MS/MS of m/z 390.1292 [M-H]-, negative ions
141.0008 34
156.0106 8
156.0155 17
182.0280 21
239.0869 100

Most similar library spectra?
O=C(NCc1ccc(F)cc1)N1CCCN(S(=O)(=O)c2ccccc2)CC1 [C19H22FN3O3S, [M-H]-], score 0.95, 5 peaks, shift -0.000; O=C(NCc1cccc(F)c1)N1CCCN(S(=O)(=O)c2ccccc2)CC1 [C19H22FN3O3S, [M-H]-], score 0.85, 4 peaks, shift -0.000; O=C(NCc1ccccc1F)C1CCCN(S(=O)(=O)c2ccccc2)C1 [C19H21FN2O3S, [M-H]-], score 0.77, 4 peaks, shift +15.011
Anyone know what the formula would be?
C19H22FN3O3S
What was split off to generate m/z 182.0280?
C11H13FN2O
Report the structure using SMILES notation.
O=C(NCc1ccccc1F)N1CCCN(S(=O)(=O)c2ccccc2)CC1
Which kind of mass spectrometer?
Bruker timsTOF Pro 2
Which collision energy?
40 eV
Collision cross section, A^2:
187.8
